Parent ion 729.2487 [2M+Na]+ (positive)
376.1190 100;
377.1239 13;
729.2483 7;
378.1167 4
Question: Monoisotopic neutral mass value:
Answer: 353.1295
Question: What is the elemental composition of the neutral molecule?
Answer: C20H20ClN3O
Question: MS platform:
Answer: Bruker timsTOF Pro 2
Question: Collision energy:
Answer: 20 eV
Question: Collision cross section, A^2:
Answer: 261.2
